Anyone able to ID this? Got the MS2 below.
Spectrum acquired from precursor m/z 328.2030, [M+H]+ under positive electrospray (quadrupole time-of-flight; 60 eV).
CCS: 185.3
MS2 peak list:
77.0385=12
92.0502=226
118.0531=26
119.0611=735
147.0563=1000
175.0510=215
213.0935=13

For [M+H]+ the neutral molecule weighs 328.2030 - 1.0073 = 327.1957.
Taking C19H25N3O2 from the 27 candidates at 10 ppm (+3.2 ppm error, RDBE 9).
Diagnostic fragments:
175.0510 C9H7N2O2+, loss of C10H19N
147.0563 C8H7N2O+, loss of C11H19NO
119.0611 C7H7N2+, loss of C12H19NO2
92.0502 C6H6N+, loss of C13H20N2O2
Fragment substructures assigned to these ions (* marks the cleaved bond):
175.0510 *C(=O)c1ccc2[nH]c(=O)n(C)c2c1
147.0563 *c1ccc2[nH]c(=O)n(C)c2c1
Assigned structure Cn1c(=O)[nH]c2ccc(C(=O)N(CC3CCCCC3)C3CC3)cc21; molecular formula C19H25N3O2.
